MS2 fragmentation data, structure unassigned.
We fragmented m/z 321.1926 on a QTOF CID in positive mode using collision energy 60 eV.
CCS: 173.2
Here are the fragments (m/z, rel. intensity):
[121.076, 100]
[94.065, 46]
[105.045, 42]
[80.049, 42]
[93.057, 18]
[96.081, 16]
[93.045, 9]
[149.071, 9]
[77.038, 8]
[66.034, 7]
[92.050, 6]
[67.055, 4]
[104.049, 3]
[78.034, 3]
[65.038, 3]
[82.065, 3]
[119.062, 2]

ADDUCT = [M+H]+
FORMULA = C16H24N4O3
SMILES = CNC(=O)CC1(O)CCCN(C(=O)c2cnn(C)c2C2CC2)C1
